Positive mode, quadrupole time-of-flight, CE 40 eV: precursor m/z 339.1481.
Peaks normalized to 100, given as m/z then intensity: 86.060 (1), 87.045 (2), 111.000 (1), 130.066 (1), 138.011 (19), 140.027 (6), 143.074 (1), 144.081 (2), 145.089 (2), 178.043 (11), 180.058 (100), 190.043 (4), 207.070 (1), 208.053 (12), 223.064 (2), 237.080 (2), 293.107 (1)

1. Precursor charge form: [M+H]+
2. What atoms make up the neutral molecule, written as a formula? C17H23ClN2O3
3. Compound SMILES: CCOC(=O)C(C)CNC(=O)C1CCN(c2ccccc2Cl)C1
